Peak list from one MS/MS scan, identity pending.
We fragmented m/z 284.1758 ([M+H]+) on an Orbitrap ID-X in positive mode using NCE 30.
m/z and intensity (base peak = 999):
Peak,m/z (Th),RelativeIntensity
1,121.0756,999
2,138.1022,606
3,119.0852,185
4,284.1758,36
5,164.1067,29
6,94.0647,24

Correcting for [M+H]+, the parent compound comes out at 284.1758 - 1.0073 = 283.1685 Da.
Candidate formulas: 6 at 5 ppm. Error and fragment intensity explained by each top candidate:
C17H21N3O +0.2 ppm, 100%
C9H23ClFN7 -0.8 ppm, 2%
C7H19F2N9O +1.6 ppm, 12%
C14H22FN3O2 -3.8 ppm, 100%
C12H21F4N3 +4.8 ppm, 0%
Result: C17H21N3O (+0.2 ppm, RDBE 9). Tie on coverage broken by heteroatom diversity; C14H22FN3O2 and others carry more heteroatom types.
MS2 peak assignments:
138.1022 C7H12N3+, loss of C10H10O
121.0756 C7H9N2+, loss of C10H13NO
119.0852 C9H11+, loss of C8H11N3O
Observed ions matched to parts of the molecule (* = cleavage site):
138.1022 *NC1CCc2[nH]ncc2C1
121.0756 *C1CCc2[nH]ncc2C1
119.0852 *Cc1cccc(CC)c1
Output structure CCc1cccc(CC(=O)NC2CCc3[nH]ncc3C2)c1, formula C17H21N3O.
